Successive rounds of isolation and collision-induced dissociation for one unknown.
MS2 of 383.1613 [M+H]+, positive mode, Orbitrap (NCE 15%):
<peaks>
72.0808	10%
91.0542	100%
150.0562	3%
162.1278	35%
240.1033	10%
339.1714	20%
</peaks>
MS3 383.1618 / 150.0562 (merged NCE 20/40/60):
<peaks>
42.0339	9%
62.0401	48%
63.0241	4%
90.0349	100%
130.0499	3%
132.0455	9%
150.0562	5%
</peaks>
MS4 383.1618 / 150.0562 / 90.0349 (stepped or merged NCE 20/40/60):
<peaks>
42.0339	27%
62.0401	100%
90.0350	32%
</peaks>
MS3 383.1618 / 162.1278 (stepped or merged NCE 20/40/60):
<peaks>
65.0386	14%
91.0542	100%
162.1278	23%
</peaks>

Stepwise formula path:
C18H24FN2O6+, minus C13H15NO3 gives C5H9FNO3+, minus C2H4O2 gives C3H5FNO+
C18H24FN2O6+, minus C7H8FNO6 gives C11H16N+
{"formula": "C18H23FN2O6", "smiles": "CC(C)C(NC(=O)OCc1ccccc1)C(=O)NC(CC(=O)O)C(=O)CF"}
